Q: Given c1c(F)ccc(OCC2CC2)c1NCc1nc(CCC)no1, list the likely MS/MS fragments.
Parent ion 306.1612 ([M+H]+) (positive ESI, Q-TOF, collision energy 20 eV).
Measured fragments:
  {"mz": 69.034, "int": 2}
  {"mz": 70.066, "int": 2}
  {"mz": 113.040, "int": 6}
  {"mz": 113.072, "int": 5}
  {"mz": 124.113, "int": 7}
  {"mz": 125.073, "int": 3}
  {"mz": 138.035, "int": 4}
  {"mz": 140.051, "int": 89}
  {"mz": 141.139, "int": 4}
  {"mz": 152.050, "int": 12}
  {"mz": 166.067, "int": 7}
  {"mz": 167.118, "int": 34}
  {"mz": 192.082, "int": 2}
  {"mz": 194.098, "int": 100}
  {"mz": 264.114, "int": 5}
  {"mz": 306.161, "int": 4}
CCS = 170.8
